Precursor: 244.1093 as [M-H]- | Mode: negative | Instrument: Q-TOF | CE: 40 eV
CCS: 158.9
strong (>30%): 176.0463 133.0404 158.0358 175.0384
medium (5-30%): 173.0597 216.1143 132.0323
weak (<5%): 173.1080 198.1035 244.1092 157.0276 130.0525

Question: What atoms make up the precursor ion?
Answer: C13H14N3O2-
Question: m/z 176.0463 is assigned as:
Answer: C8H6N3O2-
Question: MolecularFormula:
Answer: C13H15N3O2
Question: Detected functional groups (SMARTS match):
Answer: amide, benzene ring, imidazole
Question: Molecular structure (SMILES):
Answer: NC(=O)c1ccc2c(c1)[nH]c(=O)n2C1CCCC1
